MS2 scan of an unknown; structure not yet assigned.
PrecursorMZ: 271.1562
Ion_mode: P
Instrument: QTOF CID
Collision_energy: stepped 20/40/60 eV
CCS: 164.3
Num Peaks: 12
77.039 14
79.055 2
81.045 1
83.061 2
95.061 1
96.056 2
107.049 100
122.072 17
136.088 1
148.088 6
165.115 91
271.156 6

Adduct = [M+H]+
Formula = C15H18N4O
Smiles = Oc1ccc(CN2CCN(c3cccnn3)CC2)cc1
